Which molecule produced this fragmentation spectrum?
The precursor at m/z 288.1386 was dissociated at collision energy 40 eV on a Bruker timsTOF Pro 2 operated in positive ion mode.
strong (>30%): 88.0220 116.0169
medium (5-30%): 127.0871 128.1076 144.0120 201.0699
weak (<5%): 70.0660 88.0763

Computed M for [M+H]+: 288.1386 - 1.0073 = 287.1313
For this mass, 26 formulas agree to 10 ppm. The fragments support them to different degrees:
C9H22FN3O4S -0.6 ppm, 34%
C12H21N3O3S +3.3 ppm, 99%
C7H22ClN7OS +6.3 ppm, 34%
C7H19F2N7OS -9.3 ppm, 79%
Top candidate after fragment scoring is C12H21N3O3S at +3.3 ppm with RDBE 4.
So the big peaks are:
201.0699 C8H13N2O2S+, loss of morpholine (C4H9NO)
144.0120 C5H6NO2S+, loss of C7H16N2O
128.1076 C7H14NO+, loss of C5H8N2O2S
127.0871 C6H11N2O+, loss of C6H11NO2S
116.0169 C4H6NOS+, loss of C8H16N2O2
88.0220 C3H6NS+, loss of C9H16N2O3
The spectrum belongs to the C12H21N3O3S compound CC(CNC(=O)CN1CSCC1=O)N1CCOCC1.
